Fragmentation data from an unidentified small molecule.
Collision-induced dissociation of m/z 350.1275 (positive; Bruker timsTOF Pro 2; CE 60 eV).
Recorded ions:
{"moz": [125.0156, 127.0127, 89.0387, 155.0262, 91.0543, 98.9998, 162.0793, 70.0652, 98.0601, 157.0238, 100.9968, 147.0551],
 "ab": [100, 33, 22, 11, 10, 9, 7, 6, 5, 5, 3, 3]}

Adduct [M+H]+ -> M = 350.1275 - 1.0073 = 349.1202 Da
81 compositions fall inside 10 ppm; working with C17H20ClN3O3 (+2.6 ppm; RDBE 9).
The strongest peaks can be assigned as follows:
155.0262 C8H8ClO+, loss of C9H13N3O2
125.0156 C7H6Cl+, loss of C10H15N3O3; chlorobenzyl
98.9998 C5H4Cl+, loss of C12H17N3O3
91.0543 C7H7+, loss of C10H14ClN3O3; benzyl/tropylium
89.0387 C7H5+, loss of C10H16ClN3O3
We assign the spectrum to 1-(3-{3-[(5-chloro-2-methoxyphenyl)methyl]-1,2,4-oxadiazol-5-yl}pyrrolidin-1-yl)propan-1-one, formula C17H20ClN3O3, SMILES CCC(=O)N1CCC(c2nc(Cc3cc(Cl)ccc3OC)no2)C1.
